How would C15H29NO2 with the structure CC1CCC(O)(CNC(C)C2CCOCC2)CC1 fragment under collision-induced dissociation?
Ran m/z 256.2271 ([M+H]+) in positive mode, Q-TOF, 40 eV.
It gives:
* 67.0544 -> 51 = C5H7+,
* 69.0701 -> 19 = C5H9+,
* 81.0700 -> 20 = C6H9+,
* 83.0856 -> 15 = C6H11+,
* 95.0858 -> 62 = C7H11+,
* 109.1016 -> 100 = C8H13+,
* 111.0807 -> 17 = C7H11O+,
* 126.1283 -> 35 = C8H16N+
Collision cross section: 163.0
